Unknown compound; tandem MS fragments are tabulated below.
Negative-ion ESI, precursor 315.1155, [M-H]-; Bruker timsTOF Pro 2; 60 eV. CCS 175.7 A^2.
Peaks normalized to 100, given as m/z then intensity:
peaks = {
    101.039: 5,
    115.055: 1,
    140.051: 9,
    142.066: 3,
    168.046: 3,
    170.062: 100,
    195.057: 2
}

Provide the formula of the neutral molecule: C17H17FN2O3. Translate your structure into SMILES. O=C(c1ccc(-c2ccccc2)[nH]c1=O)N1CC(F)CC1CO.
